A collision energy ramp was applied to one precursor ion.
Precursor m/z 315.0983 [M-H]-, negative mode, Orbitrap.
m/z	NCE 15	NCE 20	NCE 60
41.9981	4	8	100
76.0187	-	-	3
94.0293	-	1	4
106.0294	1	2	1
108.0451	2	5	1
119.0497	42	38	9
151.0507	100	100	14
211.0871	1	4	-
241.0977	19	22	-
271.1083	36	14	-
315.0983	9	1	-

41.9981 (CNO-) becomes the base peak at high energy, while 151.0507 (C7H7N2O2-) holds that role at low energy.
{"fragments": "271.1083 C15H15N2O3-; 241.0977 C14H13N2O2-; 151.0507 C7H7N2O2-; 119.0497 C8H7O-; 41.9981 CNO-", "formula": "C16H16N2O5", "smiles": "COc1ccc(C(=O)NCc2ccc(OC)c(C(=O)O)c2)cn1"}
